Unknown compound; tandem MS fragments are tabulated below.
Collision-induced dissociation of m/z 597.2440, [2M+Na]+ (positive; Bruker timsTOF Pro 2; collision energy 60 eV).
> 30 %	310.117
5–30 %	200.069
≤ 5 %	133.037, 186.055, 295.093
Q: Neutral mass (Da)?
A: 287.1270
Q: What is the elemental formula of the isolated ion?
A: C30H34N6NaO6+
Q: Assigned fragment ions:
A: 310.117 C15H17N3NaO3+; 200.069 C10H11NNaO2+
Q: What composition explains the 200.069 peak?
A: C10H11NNaO2+
Q: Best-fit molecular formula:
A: C15H17N3O3
Q: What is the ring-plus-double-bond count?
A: 9
Q: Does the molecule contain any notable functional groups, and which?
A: amide; methoxy; benzene ring
Q: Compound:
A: N-(2-methoxyphenyl)-3-(3-methyl-6-oxo-1,6-dihydropyridazin-1-yl)propanamide
Q: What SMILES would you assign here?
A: COc1ccccc1NC(=O)CCn1nc(C)ccc1=O
